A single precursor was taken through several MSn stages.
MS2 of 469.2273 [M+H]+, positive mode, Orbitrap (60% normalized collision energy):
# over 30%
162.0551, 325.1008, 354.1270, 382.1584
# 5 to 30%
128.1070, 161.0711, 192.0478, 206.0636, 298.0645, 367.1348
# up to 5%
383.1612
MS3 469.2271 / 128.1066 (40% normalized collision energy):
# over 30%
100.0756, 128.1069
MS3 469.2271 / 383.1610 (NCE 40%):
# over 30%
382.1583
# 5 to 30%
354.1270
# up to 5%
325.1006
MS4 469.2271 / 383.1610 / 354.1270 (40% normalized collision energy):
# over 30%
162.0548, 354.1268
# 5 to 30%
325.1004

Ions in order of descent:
C25H33N4O3S+, minus C18H19N3O2S gives C7H14NO+
1. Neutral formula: C25H32N4O3S
2. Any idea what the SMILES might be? COc1ccc(-n2c(NCCCN3CCOCC3)nc3sc4c(c3c2=O)CCCCC4)cc1
